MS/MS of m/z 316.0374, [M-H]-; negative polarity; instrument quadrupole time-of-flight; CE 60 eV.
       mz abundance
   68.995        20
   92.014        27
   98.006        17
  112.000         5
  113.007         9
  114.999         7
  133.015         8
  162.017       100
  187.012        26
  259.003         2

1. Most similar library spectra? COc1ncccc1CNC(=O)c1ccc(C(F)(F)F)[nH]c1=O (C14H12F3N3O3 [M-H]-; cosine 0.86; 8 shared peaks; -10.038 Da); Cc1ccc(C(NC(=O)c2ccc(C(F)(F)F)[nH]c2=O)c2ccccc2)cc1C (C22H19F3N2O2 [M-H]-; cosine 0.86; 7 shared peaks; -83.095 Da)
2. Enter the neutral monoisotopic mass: 317.0446
3. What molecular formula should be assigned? C12H10F3N3O2S
4. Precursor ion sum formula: C12H9F3N3O2S-
5. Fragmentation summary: 187.012 C7H2F3N2O-; 162.017 C6H3F3NO-; 92.014 C5H2NO-
6. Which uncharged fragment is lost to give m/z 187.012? C5H7NOS
7. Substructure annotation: amide; pyridine; thiazole; trifluoromethyl
8. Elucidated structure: c1(=O)[nH]c(C(F)(F)F)ccc1C(=O)NCc1nc(C)cs1
